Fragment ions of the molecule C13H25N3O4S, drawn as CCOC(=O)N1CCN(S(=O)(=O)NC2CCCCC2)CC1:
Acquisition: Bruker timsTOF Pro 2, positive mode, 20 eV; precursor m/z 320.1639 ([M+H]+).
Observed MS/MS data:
30-100%: 149.0385,159.1134 [C7H15N2O2+]
5-30%: 192.0446,221.0598 [C7H13N2O4S+],238.0868 [C7H16N3O4S+]
0-5%: 83.0859 [C6H11+],113.0714 [C5H9N2O+],157.0979 [C7H13N2O2+]
CCS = 173.3
